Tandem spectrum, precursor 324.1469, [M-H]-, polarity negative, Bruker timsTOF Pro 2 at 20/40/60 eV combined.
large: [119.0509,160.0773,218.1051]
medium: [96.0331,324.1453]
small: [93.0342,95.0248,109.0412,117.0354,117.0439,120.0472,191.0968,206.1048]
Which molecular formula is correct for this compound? C17H19N5O2
In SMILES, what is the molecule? c1ccc2oc(C(C)NC(=O)NCc3nnc4n3CCC4)cc2c1
